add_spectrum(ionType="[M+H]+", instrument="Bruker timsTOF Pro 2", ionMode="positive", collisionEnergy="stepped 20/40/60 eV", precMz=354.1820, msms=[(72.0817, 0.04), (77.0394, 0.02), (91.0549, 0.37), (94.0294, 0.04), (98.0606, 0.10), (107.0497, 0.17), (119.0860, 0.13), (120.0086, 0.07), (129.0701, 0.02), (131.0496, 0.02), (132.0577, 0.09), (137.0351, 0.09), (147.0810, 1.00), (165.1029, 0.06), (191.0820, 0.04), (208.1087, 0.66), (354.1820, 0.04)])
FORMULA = C20H23N3O3
SMILES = O=C(NC1CCCOc2ccccc21)c1c[nH]c(C(=O)N2CCCC2)c1
NAME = 5-(pyrrolidine-1-carbonyl)-N-(2,3,4,5-tetrahydro-1-benzoxepin-5-yl)-1H-pyrrole-3-carboxamide
